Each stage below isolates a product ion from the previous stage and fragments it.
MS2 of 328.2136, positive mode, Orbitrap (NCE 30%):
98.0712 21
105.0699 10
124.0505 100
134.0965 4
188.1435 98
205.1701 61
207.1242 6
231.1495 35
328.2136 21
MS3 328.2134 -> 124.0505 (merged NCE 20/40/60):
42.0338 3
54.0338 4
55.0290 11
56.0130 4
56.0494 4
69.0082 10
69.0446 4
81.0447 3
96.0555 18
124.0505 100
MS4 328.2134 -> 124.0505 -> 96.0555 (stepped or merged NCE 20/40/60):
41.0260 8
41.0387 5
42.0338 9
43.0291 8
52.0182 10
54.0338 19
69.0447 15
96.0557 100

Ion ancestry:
C18H26N5O+ -(C13H20N2)-> C5H6N3O+ -(CO)-> C4H6N3+
{"adduct": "[M+H]+", "formula": "C18H25N5O", "smiles": "Cn1ccc(NC(=O)NC2CCN(CCc3ccccc3)CC2)n1"}
